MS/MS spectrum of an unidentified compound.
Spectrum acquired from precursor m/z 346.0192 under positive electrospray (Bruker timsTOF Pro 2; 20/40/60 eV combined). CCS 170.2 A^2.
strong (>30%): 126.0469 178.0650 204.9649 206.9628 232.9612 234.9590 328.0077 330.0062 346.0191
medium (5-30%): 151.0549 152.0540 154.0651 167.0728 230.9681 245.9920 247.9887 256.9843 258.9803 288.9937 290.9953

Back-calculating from [M+H]+, 346.0192 - 1.0073 yields a neutral mass of 345.0119 Da.
Allowing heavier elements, C15H12BrN3O2 fits at +1.8 ppm (RDBE 11).
Candidate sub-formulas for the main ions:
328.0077 C15H11BrN3O+, loss of water (H2O)
204.9649 C10H6Br+, loss of C5H7N3O2
126.0469 C10H6+, loss of C5H7BrN3O2
Structural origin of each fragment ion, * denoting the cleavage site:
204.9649 *c1cc(Br)cc2ccccc12
126.0469 *c1cc(*)c2ccccc2c1
The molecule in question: 2-[5-(3-bromonaphthalen-1-yl)-1,2,4-oxadiazol-3-yl]-N-methylacetamide (C15H12BrN3O2), SMILES CNC(=O)Cc1noc(-c2cc(Br)cc3ccccc23)n1.
